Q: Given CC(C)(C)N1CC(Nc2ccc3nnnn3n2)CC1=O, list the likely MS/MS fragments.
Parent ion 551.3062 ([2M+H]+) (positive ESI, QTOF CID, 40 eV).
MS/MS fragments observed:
#MZ, Relative intensity, ion
84.045, 38, C4H6NO+
109.052, 8, 
137.058, 44, C4H5N6+
140.108, 100, C8H14NO+
163.062, 3, 
220.095, 9, C8H10N7O+
276.156, 60, C12H18N7O+
